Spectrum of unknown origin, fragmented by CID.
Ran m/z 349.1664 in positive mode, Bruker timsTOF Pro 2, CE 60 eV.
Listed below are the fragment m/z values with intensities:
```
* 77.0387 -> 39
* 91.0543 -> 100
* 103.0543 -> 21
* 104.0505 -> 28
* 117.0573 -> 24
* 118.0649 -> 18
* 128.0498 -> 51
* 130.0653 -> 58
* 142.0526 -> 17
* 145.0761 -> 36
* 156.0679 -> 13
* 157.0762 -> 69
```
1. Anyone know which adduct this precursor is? [M+H]+
2. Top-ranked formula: C20H20N4O2
3. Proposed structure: C1(NC(=O)N(C)Cc2cnn(-c3ccccc3)c2)COc2ccccc21
